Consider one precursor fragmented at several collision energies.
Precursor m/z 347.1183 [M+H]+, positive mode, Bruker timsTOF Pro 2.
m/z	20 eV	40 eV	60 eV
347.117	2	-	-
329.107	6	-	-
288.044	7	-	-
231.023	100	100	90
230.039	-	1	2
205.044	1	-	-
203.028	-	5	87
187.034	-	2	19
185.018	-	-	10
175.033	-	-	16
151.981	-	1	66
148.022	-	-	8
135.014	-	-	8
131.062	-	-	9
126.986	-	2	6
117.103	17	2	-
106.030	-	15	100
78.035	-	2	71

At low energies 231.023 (C11H7N2O2S+) dominates the spectrum; 106.030 (C6H4NO+) does so at high energies.
Assigned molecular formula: C16H18N4O3S. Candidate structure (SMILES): CCCNC(=O)CNC(=O)c1sccc1NC(=O)c1ccncc1. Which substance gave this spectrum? N-(2-{[(propylcarbamoyl)methyl]carbamoyl}thiophen-3-yl)pyridine-4-carboxamide.
